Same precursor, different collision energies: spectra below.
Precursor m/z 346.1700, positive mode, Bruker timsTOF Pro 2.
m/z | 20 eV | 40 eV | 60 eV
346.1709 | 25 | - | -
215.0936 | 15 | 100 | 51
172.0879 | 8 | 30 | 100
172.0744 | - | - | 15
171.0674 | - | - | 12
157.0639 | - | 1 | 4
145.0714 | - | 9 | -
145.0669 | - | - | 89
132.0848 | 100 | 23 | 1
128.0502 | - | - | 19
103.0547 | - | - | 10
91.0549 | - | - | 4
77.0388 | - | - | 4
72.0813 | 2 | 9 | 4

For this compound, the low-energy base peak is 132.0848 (C6H14NS+) and the high-energy base peak is 172.0879 (C10H10N3+).
1. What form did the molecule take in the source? [M+H]+
2. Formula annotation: C17H23N5OS
3. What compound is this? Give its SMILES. N1(C(=O)NC(C)c2cccc(-n3cncn3)c2)CCSC(C)(C)C1
4. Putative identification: 2,2-dimethyl-N-{1-[3-(1H-1,2,4-triazol-1-yl)phenyl]ethyl}thiomorpholine-4-carboxamide
